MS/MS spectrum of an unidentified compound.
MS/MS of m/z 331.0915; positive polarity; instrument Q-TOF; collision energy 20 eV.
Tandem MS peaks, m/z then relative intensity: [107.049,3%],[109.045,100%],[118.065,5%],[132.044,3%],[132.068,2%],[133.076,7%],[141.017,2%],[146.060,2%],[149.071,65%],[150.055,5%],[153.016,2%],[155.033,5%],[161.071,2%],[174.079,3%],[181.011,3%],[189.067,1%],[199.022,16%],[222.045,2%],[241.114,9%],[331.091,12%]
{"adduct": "[M+H]+", "neutral_mass": "330.0838", "precursor_ion": "C17H16FN2O2S+", "fragments": "174.079 C10H10N2O+, 155.033 C8H8FS+, 133.076 C8H9N2+, 109.045 C7H6F+", "formula": "C17H15FN2O2S", "rdbe": "11", "smiles": "Cc1ccccc1-c1noc(CS(=O)Cc2cccc(F)c2)n1"}
